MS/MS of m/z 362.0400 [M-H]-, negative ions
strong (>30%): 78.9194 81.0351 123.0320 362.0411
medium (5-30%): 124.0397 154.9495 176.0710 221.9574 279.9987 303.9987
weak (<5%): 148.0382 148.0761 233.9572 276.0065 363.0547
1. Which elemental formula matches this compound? C17H18BrNO3
2. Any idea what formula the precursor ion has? C17H17BrNO3-
3. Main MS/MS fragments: 123.0320 C6H5NO2-; 81.0351 C5H5O-; 78.9194 Br-
4. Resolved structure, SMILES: c1cc(C2(NC(=O)c3ccoc3C)CCOCC2)ccc1Br
5. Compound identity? N-[4-(4-bromophenyl)oxan-4-yl]-2-methylfuran-3-carboxamide
6. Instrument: Bruker timsTOF Pro 2
7. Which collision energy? 40 eV
8. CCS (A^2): 178.0
